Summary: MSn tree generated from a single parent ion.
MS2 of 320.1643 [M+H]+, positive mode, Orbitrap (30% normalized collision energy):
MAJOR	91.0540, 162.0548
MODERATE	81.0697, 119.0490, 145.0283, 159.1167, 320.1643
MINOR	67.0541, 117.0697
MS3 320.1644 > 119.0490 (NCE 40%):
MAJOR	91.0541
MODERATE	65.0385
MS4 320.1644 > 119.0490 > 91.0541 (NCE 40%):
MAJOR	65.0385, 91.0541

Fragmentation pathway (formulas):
C21H22NO2+ -(C13H15NO)-> C8H7O+ -(CO)-> C7H7+
Formula:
C21H21NO2
Canonical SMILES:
C(=O)(NCC1(c2ccccc2)CCCC1)c1cc2ccccc2o1
